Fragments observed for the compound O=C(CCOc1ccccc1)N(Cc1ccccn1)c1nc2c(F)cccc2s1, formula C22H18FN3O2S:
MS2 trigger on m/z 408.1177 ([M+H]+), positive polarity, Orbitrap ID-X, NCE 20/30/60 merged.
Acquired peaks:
260.065 999
110.060 311
243.038 279
408.117 113
93.057 71
107.049 67
107.060 63
92.049 37
149.059 34
314.076 28
79.054 21
65.038 21
154.012 21
